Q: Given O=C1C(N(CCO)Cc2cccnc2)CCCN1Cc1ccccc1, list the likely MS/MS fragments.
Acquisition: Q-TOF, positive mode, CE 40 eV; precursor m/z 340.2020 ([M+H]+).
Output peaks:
91.0546   999; 92.0499   883;
160.1128   727; 205.1341   383;
94.0654   147; 112.0760   91;
182.0969   84; 114.0915   77;
201.1389   72; 247.1447   51;
84.0810   42; 65.0387   41
